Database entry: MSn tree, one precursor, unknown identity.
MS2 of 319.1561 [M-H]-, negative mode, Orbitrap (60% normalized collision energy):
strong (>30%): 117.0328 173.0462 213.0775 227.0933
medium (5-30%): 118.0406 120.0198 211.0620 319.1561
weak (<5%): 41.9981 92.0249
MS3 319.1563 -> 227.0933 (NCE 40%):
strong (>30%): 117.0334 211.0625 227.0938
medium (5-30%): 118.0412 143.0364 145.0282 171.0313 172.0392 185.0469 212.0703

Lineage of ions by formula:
C19H19N4O- -(C7H8)-> C12H11N4O-
Deduce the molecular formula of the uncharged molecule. C19H20N4O
Predicted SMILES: CC1CN(C(=O)c2cnc3nc[nH]c3c2)CCC1c1ccccc1
